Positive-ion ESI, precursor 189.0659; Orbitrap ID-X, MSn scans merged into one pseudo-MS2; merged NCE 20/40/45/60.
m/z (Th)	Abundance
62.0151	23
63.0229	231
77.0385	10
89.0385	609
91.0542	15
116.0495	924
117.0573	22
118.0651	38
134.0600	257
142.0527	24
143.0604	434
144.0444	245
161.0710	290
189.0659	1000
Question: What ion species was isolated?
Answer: [M+H]+
Question: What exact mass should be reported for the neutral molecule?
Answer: 188.0586
Question: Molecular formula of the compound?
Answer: C10H8N2O2
Question: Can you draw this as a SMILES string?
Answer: c1nc(C(=O)O)c(N)c2ccccc12
Question: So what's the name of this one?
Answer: 4-aminoisoquinoline-3-carboxylic acid
